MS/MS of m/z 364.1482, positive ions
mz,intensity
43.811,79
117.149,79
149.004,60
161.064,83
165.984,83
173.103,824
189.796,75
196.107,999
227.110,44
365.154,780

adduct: [M+Na]+
formula: C16H19N7O2
smiles: Cc1noc(C2CN(Cc3nnnn3-c3ccccc3)CC(C)O2)n1
instrument: Bruker timsTOF Pro 2
collision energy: 20/40/60 eV combined
ccs: 256.8
